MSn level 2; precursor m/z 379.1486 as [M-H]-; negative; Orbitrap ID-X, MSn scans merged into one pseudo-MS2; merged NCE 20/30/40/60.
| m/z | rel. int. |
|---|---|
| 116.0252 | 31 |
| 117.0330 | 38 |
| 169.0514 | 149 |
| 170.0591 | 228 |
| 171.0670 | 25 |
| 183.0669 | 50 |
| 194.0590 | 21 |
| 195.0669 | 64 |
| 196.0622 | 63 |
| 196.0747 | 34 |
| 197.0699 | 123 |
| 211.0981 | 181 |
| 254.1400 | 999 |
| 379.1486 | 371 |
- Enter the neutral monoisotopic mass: 380.1572
- Formulas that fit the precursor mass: C20H26FO4P (+1.6 ppm), C17H19F3N6O (-3.6 ppm), C15H28ClF3O5 (-4.9 ppm); 55 CHNOPSFCl formulas within 5 ppm
- So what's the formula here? C17H19F3N6O
- Rings/DBs: 10
- Any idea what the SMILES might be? CCC1CN(C(=O)NCC(F)(F)F)CC1c1cnc2cnc3[nH]ccc3n12
- Known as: Upadacitinib
